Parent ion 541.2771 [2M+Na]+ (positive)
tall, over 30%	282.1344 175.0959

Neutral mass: 259.1433
Determine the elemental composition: C13H17N5O
What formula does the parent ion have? C26H34N10NaO2+
Connectivity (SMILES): Cc1cc[nH]c1C(=O)N1CCCC1Cn1ccnn1
Instrument: Bruker timsTOF Pro 2
Collision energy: 20/40/60 eV combined
Collision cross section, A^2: 222.3
